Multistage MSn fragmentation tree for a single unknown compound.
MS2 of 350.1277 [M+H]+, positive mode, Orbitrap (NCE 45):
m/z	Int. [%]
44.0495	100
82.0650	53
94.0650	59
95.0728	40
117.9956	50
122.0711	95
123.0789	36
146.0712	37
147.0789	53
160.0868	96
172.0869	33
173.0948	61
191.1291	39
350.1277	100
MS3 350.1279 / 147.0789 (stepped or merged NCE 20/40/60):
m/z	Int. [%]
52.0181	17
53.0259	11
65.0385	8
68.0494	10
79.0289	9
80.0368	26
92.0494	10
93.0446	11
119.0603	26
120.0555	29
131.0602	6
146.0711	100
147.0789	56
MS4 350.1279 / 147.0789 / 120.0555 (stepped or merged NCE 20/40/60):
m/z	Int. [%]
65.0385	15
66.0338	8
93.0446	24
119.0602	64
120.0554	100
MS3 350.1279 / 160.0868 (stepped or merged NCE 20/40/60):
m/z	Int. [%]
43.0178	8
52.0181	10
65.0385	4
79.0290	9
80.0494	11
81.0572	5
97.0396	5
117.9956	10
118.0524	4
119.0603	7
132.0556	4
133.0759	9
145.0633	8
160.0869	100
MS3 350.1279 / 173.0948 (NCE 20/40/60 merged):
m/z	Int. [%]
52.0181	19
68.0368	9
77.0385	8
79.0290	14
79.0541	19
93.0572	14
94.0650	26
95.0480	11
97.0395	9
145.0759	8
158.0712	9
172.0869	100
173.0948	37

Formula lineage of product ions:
C15H20N5O3S+, minus C7H11N2O3S gives C8H9N3+, minus C2H3 gives C6H6N3+
C15H20N5O3S+, minus C6H10N2O3S gives C9H10N3+
C15H20N5O3S+, minus C5H9N2O3S gives C10H11N3+
1. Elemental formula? C15H19N5O3S
2. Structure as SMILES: Cc1onc(C)c1S(=O)(=O)N1CC2CN(c3cnccn3)CC2C1
